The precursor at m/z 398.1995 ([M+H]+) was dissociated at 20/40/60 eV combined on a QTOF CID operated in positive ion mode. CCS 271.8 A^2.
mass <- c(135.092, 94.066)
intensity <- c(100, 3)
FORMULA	C21H24FN5O2
SMILES	CN(C(=O)CCCc1nc(-c2ccc(F)cc2)no1)C1CCCc2c1cnn2C
NAME	4-[3-(4-fluorophenyl)-1,2,4-oxadiazol-5-yl]-N-methyl-N-(1-methyl-4,5,6,7-tetrahydro-1H-indazol-4-yl)butanamide
